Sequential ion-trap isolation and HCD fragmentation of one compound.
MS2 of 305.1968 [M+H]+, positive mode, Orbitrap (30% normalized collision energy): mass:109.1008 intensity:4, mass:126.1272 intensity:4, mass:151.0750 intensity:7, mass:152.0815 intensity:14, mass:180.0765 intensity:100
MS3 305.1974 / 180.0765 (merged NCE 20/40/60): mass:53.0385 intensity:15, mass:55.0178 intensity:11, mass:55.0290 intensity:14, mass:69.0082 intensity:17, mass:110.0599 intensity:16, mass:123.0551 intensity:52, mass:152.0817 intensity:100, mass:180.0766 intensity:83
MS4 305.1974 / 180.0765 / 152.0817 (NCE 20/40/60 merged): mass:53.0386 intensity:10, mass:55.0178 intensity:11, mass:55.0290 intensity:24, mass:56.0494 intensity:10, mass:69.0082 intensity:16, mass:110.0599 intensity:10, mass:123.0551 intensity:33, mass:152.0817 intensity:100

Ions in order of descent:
C16H25N4O2+, minus C8H15N gives C8H10N3O2+, minus CO gives C7H10N3O+
1. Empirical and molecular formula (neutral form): C16H24N4O2
2. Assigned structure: CCc1cc(=O)n(CC(=O)NCCC2=CCCCC2)c(N)n1
